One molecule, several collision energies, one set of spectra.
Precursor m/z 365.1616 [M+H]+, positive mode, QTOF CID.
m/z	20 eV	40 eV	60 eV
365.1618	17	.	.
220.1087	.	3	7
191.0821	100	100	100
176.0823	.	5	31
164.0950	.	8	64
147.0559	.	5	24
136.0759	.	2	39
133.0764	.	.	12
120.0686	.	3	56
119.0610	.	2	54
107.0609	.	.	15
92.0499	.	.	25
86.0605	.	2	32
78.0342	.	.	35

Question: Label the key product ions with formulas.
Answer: 191.0821 C10H11N2O2+; 176.0823 C9H10N3O+; 164.0950 C9H12N2O+; 147.0559 C8H7N2O+; 133.0764 C8H9N2+; 120.0686 C7H8N2+; 119.0610 C7H7N2+; 107.0609 C6H7N2+
Question: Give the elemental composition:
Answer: C20H20N4O3
Question: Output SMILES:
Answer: O=C(NCc1cc(-c2ccccc2)on1)c1ccc(N2CCOCC2)nc1
